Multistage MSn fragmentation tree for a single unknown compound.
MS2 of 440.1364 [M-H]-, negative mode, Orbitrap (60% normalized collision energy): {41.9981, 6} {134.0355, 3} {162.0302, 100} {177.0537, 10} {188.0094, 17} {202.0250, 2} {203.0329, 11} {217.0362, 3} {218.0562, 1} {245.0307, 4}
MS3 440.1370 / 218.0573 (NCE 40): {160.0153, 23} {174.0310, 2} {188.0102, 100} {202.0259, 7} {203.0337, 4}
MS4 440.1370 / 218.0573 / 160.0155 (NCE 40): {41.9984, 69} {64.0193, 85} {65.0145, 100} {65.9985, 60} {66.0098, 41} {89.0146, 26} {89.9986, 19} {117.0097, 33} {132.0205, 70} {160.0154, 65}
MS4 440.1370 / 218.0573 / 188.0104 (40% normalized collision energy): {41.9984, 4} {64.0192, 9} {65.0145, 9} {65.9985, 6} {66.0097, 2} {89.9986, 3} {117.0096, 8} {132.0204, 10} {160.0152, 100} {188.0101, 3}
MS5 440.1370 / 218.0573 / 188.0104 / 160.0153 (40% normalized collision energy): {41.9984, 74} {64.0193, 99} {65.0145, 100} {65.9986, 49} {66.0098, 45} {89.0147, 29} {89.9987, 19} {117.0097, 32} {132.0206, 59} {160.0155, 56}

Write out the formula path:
C21H19FN5O5-, minus C11H11FN2O2 gives C10H8N3O3-, minus C2H6 gives C8H2N3O3-, minus CO gives C7H2N3O2-
Provide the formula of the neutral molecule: C21H20FN5O5
Predicted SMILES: COc1cc2nc(NC(=O)CN3C(=O)NC(C)(c4ccc(F)cc4)C3=O)[nH]c2cc1OC
